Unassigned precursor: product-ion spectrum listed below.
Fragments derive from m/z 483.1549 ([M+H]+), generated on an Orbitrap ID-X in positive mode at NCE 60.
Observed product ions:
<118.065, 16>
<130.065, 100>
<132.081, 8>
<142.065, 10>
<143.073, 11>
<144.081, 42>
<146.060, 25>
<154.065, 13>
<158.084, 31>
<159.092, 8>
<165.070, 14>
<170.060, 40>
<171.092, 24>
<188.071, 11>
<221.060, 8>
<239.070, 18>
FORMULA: C28H22N2O6
CLASS: Neoflavonoids / Neoflavones
SMILES: O=C(COc1ccc2c(-c3ccccc3)cc(=O)oc2c1)NC(Cc1c[nH]c2ccccc12)C(=O)O
